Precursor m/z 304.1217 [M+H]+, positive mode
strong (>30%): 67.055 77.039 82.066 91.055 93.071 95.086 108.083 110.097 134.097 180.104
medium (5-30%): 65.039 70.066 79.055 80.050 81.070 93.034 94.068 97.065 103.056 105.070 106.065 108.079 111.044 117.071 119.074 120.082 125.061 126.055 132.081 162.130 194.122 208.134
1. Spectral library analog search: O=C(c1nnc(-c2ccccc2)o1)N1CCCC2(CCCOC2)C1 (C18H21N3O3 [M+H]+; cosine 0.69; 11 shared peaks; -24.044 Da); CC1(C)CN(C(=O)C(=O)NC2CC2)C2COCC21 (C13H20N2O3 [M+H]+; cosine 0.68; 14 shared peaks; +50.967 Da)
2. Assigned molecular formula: C13H21NO5S
3. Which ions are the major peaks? 110.097 C7H12N+, 95.086 C7H11+, 93.071 C7H9+, 91.055 C7H7+, 77.039 C6H5+
4. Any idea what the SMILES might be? COCC1(S(=O)(=O)N2CCC3(C(=O)O)CCCC23)CC1
5. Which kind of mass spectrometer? Bruker timsTOF Pro 2
6. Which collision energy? 60 eV
7. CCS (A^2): 159.6
